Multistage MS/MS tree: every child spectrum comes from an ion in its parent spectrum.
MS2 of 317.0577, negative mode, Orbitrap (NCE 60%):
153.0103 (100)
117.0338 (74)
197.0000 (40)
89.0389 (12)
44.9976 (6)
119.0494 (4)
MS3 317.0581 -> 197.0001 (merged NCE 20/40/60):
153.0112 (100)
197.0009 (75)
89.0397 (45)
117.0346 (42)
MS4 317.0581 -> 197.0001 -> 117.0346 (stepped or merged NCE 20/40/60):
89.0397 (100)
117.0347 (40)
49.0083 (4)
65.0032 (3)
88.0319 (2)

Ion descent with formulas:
C17H14ClO4- -(C8H8O)-> C9H6ClO3- -(CHClO2)-> C8H5O-
{"adduct": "[M-H]-", "formula": "C17H15ClO4", "smiles": "O=C(C=Cc1ccc(Cl)c(O)c1)OCCc1cccc(O)c1"}
